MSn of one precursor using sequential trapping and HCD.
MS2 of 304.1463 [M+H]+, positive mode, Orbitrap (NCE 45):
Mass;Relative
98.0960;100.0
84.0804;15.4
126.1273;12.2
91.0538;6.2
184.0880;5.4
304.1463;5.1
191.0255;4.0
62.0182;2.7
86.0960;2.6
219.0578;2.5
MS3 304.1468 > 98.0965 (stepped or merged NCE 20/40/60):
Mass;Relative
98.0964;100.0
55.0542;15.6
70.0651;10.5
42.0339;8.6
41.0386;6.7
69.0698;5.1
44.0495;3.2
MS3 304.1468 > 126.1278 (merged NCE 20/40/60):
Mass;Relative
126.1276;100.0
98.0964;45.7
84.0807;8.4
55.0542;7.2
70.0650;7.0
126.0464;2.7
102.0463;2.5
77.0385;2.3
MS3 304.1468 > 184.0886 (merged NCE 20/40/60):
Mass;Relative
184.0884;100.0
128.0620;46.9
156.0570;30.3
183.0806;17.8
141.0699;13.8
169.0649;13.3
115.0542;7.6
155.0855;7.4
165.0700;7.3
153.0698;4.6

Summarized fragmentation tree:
C18H23ClNO+ -(C12H11ClO)-> C6H12N+
C18H23ClNO+ -(C10H7ClO)-> C8H16N+
formula	C18H22ClNO
smiles	Clc1ccc(OCCCN2CCCCC2)c2ccccc12
